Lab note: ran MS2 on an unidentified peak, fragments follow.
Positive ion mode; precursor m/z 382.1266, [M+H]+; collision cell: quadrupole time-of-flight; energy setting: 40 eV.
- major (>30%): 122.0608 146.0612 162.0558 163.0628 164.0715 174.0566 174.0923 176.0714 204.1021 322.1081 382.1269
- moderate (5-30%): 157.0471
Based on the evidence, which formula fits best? C19H18F3NO4. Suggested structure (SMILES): c12cc(OCC(O)COc3cccc(C(F)(F)F)c3)ccc1NC(=O)CC2.
